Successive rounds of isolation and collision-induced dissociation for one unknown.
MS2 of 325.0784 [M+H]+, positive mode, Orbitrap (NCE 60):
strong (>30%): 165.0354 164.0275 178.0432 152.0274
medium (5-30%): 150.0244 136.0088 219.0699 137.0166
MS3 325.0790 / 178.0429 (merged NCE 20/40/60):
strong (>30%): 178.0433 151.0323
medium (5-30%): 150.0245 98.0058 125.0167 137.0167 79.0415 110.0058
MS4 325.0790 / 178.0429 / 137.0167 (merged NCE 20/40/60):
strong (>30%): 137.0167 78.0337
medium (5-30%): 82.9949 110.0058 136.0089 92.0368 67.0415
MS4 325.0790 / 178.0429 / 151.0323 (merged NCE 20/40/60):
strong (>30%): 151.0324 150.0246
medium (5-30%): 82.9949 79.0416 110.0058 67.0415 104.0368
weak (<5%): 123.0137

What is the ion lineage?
C13H17N4O2S2+, minus C5H9NO2S gives C8H8N3S+, minus C2H3N gives C6H5N2S+
C13H17N4O2S2+, minus C5H9NO2S gives C8H8N3S+, minus CHN gives C7H7N2S+
Q: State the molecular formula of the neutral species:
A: C13H16N4O2S2
Q: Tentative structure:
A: O=S(=O)(C1CC1)N1CCN(c2nc3cnccc3s2)CC1
